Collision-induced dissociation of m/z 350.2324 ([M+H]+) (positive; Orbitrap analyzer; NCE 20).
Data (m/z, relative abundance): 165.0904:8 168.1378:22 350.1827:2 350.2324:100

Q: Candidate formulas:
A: C18H33F2NOS (+0.1 ppm), C20H31NO4 (-0.5 ppm), C21H32FNS (+3.4 ppm), C17H32FNO5 (-3.8 ppm); 10 CHNOPSFCl formulas within 5 ppm
Q: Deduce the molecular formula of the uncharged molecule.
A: C20H31NO4
Q: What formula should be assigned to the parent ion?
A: C20H32NO4+
Q: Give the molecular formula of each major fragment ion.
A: 168.1378 C10H18NO+, 165.0904 C10H13O2+
Q: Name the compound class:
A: Tyrosols and derivatives
Q: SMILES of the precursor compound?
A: C1(OCCc2ccc(OC)c(OC)c2)CCCCC1N1CCC(O)C1
Q: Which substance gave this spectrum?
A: Vernakalant
